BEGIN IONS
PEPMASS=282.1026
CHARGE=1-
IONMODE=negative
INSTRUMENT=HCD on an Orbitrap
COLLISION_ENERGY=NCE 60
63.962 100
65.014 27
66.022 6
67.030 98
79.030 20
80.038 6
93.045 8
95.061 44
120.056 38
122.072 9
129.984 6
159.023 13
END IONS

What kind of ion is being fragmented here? [M-H]-. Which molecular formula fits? C11H17N5O2S. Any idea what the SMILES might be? Cc1nn(C)c(NS(=O)(=O)c2cnn(CC)c2)c1C.
